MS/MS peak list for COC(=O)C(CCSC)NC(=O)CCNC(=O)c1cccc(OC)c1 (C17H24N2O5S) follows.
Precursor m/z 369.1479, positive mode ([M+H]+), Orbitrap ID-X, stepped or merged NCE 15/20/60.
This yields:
strong (>30%): 135.044 206.081
medium (5-30%): 125.059 164.074 369.148
weak (<5%): 56.049 61.010 95.049 104.053 107.049 121.064 337.122
